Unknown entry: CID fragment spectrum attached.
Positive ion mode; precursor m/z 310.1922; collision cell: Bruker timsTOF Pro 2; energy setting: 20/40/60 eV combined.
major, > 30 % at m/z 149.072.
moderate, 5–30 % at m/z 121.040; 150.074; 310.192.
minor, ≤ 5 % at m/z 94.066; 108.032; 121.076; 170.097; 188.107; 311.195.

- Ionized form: [M+H]+
- So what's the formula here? C19H23N3O
- Inferred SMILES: Cc1cc(C)c2c(c1)CCN(C(=O)c1cnn3c1CCCC3)C2
- Name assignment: 6,8-dimethyl-2-{4H,5H,6H,7H-pyrazolo[1,5-a]pyridine-3-carbonyl}-1,2,3,4-tetrahydroisoquinoline
